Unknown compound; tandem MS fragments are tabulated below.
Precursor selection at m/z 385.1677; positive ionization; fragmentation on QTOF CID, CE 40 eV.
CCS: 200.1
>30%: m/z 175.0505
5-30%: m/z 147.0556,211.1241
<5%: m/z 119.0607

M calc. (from [M+H]+): 385.1677 - 1.0073 = 384.1604 Da
Formula: C20H21FN4O3, +1.7 ppm, RDBE 12 (one of 97 candidates at 10 ppm).
MS2 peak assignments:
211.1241 C11H16FN2O+, loss of C9H6N2O2
175.0505 C9H7N2O2+, loss of C11H15FN2O
147.0556 C8H7N2O+, loss of C12H15FN2O2
119.0607 C7H7N2+, loss of C13H15FN2O3
Fragment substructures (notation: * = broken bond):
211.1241 *N1CCN(c2ccc(F)cc2OC)CC1
175.0505 *C(=O)c1ccc2[nH]c(=O)n(C)c2c1
147.0556 *c1ccc2[nH]c(=O)n(C)c2c1
Name: 6-[4-(4-fluoro-2-methoxyphenyl)piperazine-1-carbonyl]-1-methyl-2,3-dihydro-1H-1,3-benzodiazol-2-one; Formula: C20H21FN4O3; SMILES: c1c(F)ccc(N2CCN(C(=O)c3ccc4[nH]c(=O)n(C)c4c3)CC2)c1OC
